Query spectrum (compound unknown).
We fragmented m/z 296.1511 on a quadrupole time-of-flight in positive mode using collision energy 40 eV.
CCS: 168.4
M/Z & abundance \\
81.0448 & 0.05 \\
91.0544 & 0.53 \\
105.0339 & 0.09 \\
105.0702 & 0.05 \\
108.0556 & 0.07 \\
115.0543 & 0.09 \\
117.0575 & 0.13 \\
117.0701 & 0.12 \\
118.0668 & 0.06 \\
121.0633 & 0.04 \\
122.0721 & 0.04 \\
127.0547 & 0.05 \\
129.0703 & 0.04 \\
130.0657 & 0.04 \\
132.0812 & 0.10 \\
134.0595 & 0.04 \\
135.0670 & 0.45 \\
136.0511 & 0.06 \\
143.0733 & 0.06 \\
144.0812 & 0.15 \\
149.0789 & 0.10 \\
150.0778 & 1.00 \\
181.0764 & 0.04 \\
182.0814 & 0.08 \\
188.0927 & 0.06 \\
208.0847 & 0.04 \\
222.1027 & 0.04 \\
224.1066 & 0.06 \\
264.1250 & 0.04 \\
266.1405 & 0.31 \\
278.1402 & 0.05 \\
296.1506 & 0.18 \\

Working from [M+H]+: M = 296.1511 - 1.0073 = 295.1438 Da.
The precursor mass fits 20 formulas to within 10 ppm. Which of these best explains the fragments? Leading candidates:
C16H17N5O +1.7 ppm, 93%
C13H18FN5O2 -2.1 ppm, 92%
C14H22N3O2P -3.9 ppm, 42%
C15H21NO5 +6.3 ppm, 48%
C13H21N5OS -9.7 ppm, 80%
Assigned: C16H17N5O; ppm error +1.7; rings + double bonds 11.
Main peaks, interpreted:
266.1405 C15H16N5+, loss of formaldehyde (CH2O)
150.0778 C6H8N5+, loss of C10H10O
144.0812 C10H10N+, loss of C6H8N4O
135.0670 C6H7N4+, loss of C10H11NO
132.0812 C9H10N+, loss of C7H8N4O
117.0701 C9H9+, loss of C7H9N5O
117.0575 C8H7N+, loss of C8H11N4O
115.0543 C9H7+, loss of C7H11N5O
91.0544 C7H7+, loss of C9H11N5O; benzyl/tropylium
Structure: c1(C)nnc2ccc(NC3CCOC3c3ccccc3)nn12 (C16H17N5O).
Some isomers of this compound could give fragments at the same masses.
